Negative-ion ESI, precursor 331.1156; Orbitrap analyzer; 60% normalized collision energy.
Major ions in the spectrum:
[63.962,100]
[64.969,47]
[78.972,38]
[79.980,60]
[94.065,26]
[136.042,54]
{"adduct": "[M-H]-", "candidate_formulas": "C14H24N2O3S2 (+0.1 ppm), C10H21FN2O9 (-0.7 ppm), C14H21F5OS (-1.4 ppm), C14H22ClFN4S (-2.7 ppm), C15H17FN6S (+2.8 ppm); 35 CHNOPSFCl formulas within 5 ppm", "formula": "C14H24N2O3S2", "smiles": "CC(C)CS(=O)(=O)NCC(c1ccoc1)N1CCSCC1"}
